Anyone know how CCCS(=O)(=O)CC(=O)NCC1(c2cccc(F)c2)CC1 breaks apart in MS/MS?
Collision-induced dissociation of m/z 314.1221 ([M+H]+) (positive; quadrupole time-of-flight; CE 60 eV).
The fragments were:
mz,intensity,formula
83.0296,92,
101.0391,34,C8H5+
109.0452,999,C7H6F+
121.0452,33,C8H6F+
124.0560,31,
127.0550,50,
128.0617,62,C10H8+
129.0701,40,C10H9+
133.0451,122,C9H6F+
134.0528,159,C9H7F+
135.0509,41,
137.0637,28,
146.0531,36,C10H7F+
147.0608,53,C10H8F+
149.0767,34,C10H10F+
150.0723,43,C9H9FN+
